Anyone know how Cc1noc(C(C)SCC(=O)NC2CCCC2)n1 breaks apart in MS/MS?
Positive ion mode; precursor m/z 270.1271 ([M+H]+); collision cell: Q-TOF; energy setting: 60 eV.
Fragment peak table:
```text
69.045		999 [C3H5N2+]
69.070		196 [C5H9+]
73.011		163 [C3H5S+]
85.040		202 [C3H5N2O+]
90.001		225 [C2H4NOS+]
111.056		330 [C5H7N2O+]
112.063		62 [C5H8N2O+]
```
